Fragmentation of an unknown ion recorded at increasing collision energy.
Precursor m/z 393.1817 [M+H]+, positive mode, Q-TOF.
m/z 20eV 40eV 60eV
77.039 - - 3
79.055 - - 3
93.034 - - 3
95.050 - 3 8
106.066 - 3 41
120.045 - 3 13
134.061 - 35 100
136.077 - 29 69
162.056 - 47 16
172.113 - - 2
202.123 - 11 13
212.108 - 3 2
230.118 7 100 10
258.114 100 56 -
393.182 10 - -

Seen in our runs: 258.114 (C15H16NO3+) tops the low-energy scan, 134.061 (C8H8NO+) tops the high-energy scan.
Fragments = 258.114 C15H16NO3+, 230.118 C14H16NO2+, 202.123 C13H16NO+, 162.056 C9H8NO2+, 136.077 C8H10NO+, 134.061 C8H8NO+, 120.045 C7H6NO+, 106.066 C7H8N+
Formula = C23H24N2O4
Smiles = O=C(C1CCC(C(=O)N2CCOc3ccccc32)C1)N1CCOc2ccccc21
Name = 4-[(1R,3S)-3-(3,4-dihydro-2H-1,4-benzoxazine-4-carbonyl)cyclopentanecarbonyl]-3,4-dihydro-2H-1,4-benzoxazine
